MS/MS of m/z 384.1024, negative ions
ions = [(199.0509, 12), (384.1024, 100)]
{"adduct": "[M-H]-", "candidate_formulas": "C19H19N3O4S (+0.1 ppm), C22H16ClN5 (+0.7 ppm), C27H15NO2 (-1.6 ppm), C20H20NO5P (+4.6 ppm), C18H24ClNO4S (-4.6 ppm); 71 CHNOPSFCl formulas within 5 ppm", "formula": "C19H19N3O4S", "precursor_ion": "C19H18N3O4S-", "fragments": "199.0509 C11H7N2O2-", "groups": "amide, sulfonamide, benzene ring, pyridine, furan", "name": "4-(dimethylsulfamoyl)-N-{[2-(furan-2-yl)pyridin-4-yl]methyl}benzamide", "smiles": "CN(C)S(=O)(=O)c1ccc(C(=O)NCc2ccnc(-c3ccco3)c2)cc1", "instrument": "Orbitrap ID-X", "collision_energy": "NCE 20%"}
